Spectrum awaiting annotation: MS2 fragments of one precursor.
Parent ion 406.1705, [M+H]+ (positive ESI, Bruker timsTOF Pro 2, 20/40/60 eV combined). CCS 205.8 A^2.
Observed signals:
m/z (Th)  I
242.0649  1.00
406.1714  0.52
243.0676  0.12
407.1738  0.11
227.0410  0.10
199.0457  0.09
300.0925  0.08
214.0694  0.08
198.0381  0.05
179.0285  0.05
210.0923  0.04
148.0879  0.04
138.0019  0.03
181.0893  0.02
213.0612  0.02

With [M+H]+ as the ion type, we get M = 406.1705 - 1.0073 = 405.1632.
Considering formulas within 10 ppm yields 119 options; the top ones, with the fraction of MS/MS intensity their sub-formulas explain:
C19H24FN5O2S -0.6 ppm, 94%
C20H28N3O2PS -1.9 ppm, 94%
C22H23N5OS +2.2 ppm, 94%
Tie-break: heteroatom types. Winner C22H23N5OS (+2.2 ppm, RDBE 14); runner-up C19H24FN5O2S needs more element kinds.
Major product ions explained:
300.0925 C14H14N5OS+, loss of C8H10
242.0649 C14H12NOS+, loss of C8H12N4
214.0694 C13H12NS+, loss of C9H12N4O
199.0457 C12H9NS+, loss of C10H15N4O
198.0381 C12H8NS+, loss of C10H16N4O
179.0285 C8H7N2OS+, loss of C14H17N3
148.0879 C8H10N3+, loss of C14H14N2OS
Fragments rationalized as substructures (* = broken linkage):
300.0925 *Sc1ncccc1C(=O)N1CCN(c2ncccn2)CC1
242.0649 *C(=O)c1cccnc1Sc1ccc(C)c(C)c1
214.0694 *c1cccnc1Sc1ccc(C)c(C)c1
148.0879 *CCN(CC*)c1ncccn1
Matched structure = 2-(4-{2-[(3,4-dimethylphenyl)sulfanyl]pyridine-3-carbonyl}piperazin-1-yl)pyrimidine, C22H23N5OS, Cc1ccc(Sc2ncccc2C(=O)N2CCN(c3ncccn3)CC2)cc1C
